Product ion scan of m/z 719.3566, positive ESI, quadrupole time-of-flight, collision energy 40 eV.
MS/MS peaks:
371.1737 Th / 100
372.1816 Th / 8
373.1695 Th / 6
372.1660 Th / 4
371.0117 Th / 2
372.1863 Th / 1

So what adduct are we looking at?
[2M+Na]+
Formula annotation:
C14H28N4O4S
